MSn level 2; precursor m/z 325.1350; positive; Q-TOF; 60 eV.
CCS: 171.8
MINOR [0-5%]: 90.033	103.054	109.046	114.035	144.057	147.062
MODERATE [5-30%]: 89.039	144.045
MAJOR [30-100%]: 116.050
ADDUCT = [M+H]+
FRAGMENTS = 144.057 C10H8O+, 144.045 C9H6NO+, 116.050 C8H6N+, 89.039 C7H5+
FORMULA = C19H17FN2O2
SMILES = N#CCc1cccc(C(=O)N2CC(O)CC2c2cccc(F)c2)c1
NAME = 2-{3-[2-(3-fluorophenyl)-4-hydroxypyrrolidine-1-carbonyl]phenyl}acetonitrile
